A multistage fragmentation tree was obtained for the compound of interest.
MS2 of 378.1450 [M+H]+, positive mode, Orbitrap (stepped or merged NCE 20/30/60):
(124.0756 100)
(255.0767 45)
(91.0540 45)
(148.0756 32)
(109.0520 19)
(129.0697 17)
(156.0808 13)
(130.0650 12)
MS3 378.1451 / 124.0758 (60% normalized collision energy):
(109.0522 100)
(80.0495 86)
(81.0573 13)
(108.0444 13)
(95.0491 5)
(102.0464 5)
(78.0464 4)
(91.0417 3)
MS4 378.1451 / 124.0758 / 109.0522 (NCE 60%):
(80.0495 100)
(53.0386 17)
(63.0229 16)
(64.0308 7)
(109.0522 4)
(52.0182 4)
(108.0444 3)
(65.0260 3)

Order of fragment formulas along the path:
C21H20N3O4+, minus C14H10N2O3 gives C7H10NO+, minus CH3 gives C6H7NO+
Write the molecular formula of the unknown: C21H19N3O4
Structural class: Organic acids and derivatives > Carboxylic acids and derivatives > Amino acids, peptides, and analogues
Suggested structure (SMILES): n1oc(Cc2ccccc2)cc1C(=O)NC1COc2ccccc2N(C)C1=O
